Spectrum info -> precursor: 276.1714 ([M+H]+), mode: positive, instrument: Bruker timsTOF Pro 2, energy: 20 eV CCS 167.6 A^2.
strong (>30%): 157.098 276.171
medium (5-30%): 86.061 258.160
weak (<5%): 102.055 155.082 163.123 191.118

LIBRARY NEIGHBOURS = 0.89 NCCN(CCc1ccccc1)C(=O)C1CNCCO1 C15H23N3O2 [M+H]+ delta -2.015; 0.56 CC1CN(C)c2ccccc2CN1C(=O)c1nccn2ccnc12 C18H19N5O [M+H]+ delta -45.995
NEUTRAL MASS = 275.1634
CANDIDATE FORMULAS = C8H21N9S (+0.2 ppm), C15H21N3O2 (+2.7 ppm), C10H22ClN7 (+5.8 ppm), C8H18FN9O (+8.3 ppm), C12H25N3O2S (-9.5 ppm); 9 CHNOPSFCl formulas within 10 ppm
FORMULA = C15H21N3O2
FRAGMENTS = 258.160 C15H20N3O+, 157.098 C7H13N2O2+, 86.061 C4H8NO+
SMILES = O=C(C1CNCCO1)N1CCNCC1c1ccccc1
